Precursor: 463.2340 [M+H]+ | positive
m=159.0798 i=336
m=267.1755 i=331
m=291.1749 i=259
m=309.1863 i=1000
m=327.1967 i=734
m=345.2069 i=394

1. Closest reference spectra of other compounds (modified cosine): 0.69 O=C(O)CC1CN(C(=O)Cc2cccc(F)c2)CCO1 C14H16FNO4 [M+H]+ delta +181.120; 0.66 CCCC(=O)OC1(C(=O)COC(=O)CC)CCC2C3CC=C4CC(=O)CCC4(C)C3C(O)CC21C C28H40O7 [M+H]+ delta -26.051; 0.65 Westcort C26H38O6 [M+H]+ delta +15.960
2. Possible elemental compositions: C25H34O8 (+2.9 ppm), C22H37F2N2O2PS (-3.1 ppm), C14H34N6O11 (-4.0 ppm), C16H37ClFN6O4P (-4.2 ppm); 85 CHNOPSFCl formulas within 5 ppm
3. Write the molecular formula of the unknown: C25H34O8
4. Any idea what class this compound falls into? Steroids and steroid derivatives / Pregnane steroids
5. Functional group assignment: carboxylic acid; ester; ketone; alcohol; steroid-type tetracycle
6. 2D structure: CC12CCC(=O)C=C1CCC1C2C(O)CC2(C)C1CCC2(O)C(=O)COC(=O)CCC(=O)O
7. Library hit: hydrocortisone hemisuccinate
8. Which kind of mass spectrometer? Orbitrap ID-X
9. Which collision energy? 20% (normalized)
